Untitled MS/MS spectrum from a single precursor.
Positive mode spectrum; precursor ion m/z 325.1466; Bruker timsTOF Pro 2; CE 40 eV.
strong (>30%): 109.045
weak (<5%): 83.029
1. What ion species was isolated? [M+H]+
2. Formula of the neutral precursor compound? C18H17FN4O
3. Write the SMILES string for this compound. CCc1cc(=O)[nH]c(-c2ccc(NCc3ccc(F)cc3)nc2)n1
4. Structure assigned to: 6-ethyl-2-(6-{[(4-fluorophenyl)methyl]amino}pyridin-3-yl)-3,4-dihydropyrimidin-4-one
